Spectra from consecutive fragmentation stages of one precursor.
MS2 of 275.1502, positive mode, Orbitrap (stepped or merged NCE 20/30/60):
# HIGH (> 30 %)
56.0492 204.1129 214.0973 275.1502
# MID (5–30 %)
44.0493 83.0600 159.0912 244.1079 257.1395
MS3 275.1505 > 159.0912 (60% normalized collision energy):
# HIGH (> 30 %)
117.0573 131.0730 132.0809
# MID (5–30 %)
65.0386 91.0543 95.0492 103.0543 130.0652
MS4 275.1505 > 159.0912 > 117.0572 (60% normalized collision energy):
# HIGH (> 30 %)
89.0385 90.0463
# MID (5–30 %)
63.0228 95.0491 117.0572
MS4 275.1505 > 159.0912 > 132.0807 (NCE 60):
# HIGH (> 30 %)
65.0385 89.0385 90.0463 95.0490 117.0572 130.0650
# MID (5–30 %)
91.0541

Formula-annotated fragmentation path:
C14H19N4O2+ -(C4H8N2O2)-> C10H11N2+ -(C2H4N)-> C8H7N+
C14H19N4O2+ -(C4H8N2O2)-> C10H11N2+ -(CHN)-> C9H10N+
Adduct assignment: [M+H]+. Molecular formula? C14H18N4O2. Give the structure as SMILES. CNCC(=O)Nc1c(C)n(C)n(-c2ccccc2)c1=O.
